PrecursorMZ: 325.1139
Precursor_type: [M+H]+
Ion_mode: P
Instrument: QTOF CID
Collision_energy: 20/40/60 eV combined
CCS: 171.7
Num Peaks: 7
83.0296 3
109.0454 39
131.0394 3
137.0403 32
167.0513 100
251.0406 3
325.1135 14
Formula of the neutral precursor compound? C14H17FN4O2S
Canonical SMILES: COC(=O)c1cc(F)ccc1CSc1nnc(N)n1C(C)C
